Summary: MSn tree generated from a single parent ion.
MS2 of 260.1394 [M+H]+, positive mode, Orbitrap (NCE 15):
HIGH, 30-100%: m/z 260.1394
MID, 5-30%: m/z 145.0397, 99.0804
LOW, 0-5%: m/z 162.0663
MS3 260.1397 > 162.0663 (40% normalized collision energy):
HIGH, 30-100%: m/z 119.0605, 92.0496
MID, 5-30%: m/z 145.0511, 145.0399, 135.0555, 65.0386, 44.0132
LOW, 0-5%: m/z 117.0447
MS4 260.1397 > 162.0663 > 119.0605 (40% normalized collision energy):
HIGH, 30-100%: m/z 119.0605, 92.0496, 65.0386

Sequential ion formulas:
C14H18N3O2+ -(C6H10O)-> C8H8N3O+ -(CHNO)-> C7H7N2+
{"formula": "C14H17N3O2", "smiles": "CC1OCCC1(C)NC(=O)c1cccc2[nH]ncc12"}
